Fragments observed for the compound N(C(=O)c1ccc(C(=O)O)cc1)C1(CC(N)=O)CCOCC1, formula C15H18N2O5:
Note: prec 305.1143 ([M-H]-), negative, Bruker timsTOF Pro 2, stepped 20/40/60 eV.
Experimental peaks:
<pre>
110.0601:9 C6H8NO-
119.0497:17
120.0453:46 C7H6NO-
121.0294:3 C7H5O2-
140.0718:2 C7H10NO2-
164.0351:16 C8H6NO3-
172.0766:33 C11H10NO-
202.0872:9 C12H12NO2-
246.0751:4 C13H12NO4-
261.1238:7 C14H17N2O3-
305.1135:100 C15H17N2O5-
</pre>
